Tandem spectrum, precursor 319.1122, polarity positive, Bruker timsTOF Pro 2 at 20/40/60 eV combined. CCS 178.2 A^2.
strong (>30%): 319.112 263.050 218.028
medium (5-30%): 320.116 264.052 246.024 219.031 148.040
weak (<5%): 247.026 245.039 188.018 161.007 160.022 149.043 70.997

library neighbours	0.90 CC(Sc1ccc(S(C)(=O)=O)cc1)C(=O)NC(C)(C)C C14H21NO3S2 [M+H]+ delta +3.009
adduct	[M+H]+
formula	C16H18N2O3S
fragments	263.050 C12H11N2O3S+; 246.024 C12H8NO3S+; 245.039 C12H9N2O2S+; 218.028 C11H8NO2S+
rdbe	9
smiles	c1c(-c2nc(CC(=O)NC(C)(C)C)cs2)ccc2c1OCO2
